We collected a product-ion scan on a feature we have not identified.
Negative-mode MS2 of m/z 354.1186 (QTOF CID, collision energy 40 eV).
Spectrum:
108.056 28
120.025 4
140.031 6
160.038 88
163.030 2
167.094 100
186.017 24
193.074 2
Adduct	[M-H]-
Neutral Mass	355.1256
Formula	C15H16F3N5O2
Rdbe	9
Groups	amide; pyridine; trifluoromethyl
Smiles	O=C(Cc1cnccc1C(F)(F)F)NCC1CCC(c2ncn[nH]2)O1
